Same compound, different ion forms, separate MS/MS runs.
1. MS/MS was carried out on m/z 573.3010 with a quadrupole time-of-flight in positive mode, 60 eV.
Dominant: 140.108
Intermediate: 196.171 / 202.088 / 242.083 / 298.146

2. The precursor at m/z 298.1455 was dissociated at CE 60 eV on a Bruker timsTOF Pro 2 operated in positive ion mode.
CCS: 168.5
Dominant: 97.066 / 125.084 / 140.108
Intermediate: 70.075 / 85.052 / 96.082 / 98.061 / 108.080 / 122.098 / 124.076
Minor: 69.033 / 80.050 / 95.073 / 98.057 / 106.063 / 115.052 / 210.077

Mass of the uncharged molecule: 275.1559 from 573.3010 as [2M+Na]+; 275.1563 from 298.1455 as [M+Na]+.
{"formula": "C13H25NO3S", "fragments": "from the [2M+Na]+ precursor, 298.146 C13H25NNaO3S+; 242.083 C9H17NNaO3S+; 202.088 C7H17NNaO2S+; 196.171 C12H22NO+; 140.108 C8H14NO+", "name": "N-tert-butyl-N-(2-methanesulfonylethyl)-2,2-dimethylcyclopropane-1-carboxamide", "smiles": "CC1(C)CC1C(=O)N(CCS(C)(=O)=O)C(C)(C)C"}
